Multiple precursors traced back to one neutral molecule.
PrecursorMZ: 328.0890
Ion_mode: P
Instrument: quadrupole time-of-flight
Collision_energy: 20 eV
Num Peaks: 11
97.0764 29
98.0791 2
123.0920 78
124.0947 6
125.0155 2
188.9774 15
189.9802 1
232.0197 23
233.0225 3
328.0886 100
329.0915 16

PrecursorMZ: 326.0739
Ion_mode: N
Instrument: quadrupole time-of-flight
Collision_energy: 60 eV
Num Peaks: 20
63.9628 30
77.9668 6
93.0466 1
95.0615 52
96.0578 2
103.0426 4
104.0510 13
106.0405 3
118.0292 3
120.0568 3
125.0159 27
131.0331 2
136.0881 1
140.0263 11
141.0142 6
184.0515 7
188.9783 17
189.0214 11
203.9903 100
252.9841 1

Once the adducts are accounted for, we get 327.0817 from 328.0890 as [M+H]+, 327.0812 from 326.0739 as [M-H]-.
Based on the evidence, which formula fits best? C14H18ClN3O2S. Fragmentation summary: from the [M-H]- precursor, 188.9783 C7H6ClO2S-, 125.0159 C7H6Cl-, 104.0510 C7H6N-, 95.0615 C5H7N2-, 63.9628 O2S-. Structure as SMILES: Cc1ccc(S(=O)(=O)NC(C)c2cn(C)nc2C)cc1Cl.
